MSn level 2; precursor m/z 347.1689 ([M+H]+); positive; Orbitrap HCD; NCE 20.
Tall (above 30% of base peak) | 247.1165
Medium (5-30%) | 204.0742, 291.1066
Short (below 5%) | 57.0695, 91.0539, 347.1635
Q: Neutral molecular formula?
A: C15H21F3N4O2
Q: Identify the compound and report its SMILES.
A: Cc1cc(C(F)(F)F)nc(N2CCN(C(=O)OC(C)(C)C)CC2)n1
Q: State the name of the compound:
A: tert-butyl 4-[4-methyl-6-(trifluoromethyl)pyrimidin-2-yl]piperazine-1-carboxylate
